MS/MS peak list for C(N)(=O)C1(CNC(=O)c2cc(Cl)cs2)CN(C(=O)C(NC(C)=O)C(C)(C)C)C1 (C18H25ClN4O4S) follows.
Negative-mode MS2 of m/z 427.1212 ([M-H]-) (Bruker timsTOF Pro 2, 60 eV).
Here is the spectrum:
ABUNDANT, 30-100% at m/z 116.957 [C4H2ClS-] / 183.114 [C9H15N2O2-].
LESS ABUNDANT, 5-30% at m/z 81.046 [C4H5N2-] / 83.025 [C3H3N2O-] / 97.041 [C4H5N2O-] / 98.025 [C4H4NO2-] / 99.056 [C4H7N2O-] / 126.042 / 126.092 [C7H12NO-] / 129.103 [C6H13N2O-] / 143.119 [C7H15N2O-] / 154.086 [C8H12NO2-] / 194.128 [C10H16N3O-].
LOW ABUNDANCE, 0-5% at m/z 82.030 [C4H4NO-] / 111.056 [C5H7N2O-] / 125.036 [C5H5N2O2-] / 153.066 [C7H9N2O2-] / 154.062 [C6H8N3O2-] / 169.134 [C9H17N2O-] / 171.115 [C8H15N2O2-].
